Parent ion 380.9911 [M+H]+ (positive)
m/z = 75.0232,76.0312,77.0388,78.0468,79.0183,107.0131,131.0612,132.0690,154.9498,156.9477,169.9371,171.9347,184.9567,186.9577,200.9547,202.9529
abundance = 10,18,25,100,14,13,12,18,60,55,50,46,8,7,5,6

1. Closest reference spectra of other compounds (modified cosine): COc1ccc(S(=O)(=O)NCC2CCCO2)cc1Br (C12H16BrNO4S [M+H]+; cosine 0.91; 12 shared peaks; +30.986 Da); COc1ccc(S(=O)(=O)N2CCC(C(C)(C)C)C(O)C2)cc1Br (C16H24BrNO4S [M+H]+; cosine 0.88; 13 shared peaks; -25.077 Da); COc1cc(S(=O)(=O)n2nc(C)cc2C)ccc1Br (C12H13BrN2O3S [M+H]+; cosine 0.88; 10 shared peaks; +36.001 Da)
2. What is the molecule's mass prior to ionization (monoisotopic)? 379.9830
3. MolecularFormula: C15H13BrN2O3S
4. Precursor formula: C15H14BrN2O3S+
5. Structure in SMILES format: COc1cc(S(=O)(=O)n2c(C)nc3ccccc32)ccc1Br
6. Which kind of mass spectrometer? Bruker timsTOF Pro 2
7. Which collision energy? 60 eV
8. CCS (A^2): 173.9
